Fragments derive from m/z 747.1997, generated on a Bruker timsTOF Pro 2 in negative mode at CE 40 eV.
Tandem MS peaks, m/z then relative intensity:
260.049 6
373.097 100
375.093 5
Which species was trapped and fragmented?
[2M-H]-
Elemental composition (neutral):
C19H19ClN2O4
Which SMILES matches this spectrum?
O=C(O)c1cccc(C(=O)NCc2cc(Cl)ccc2N2CCOCC2)c1
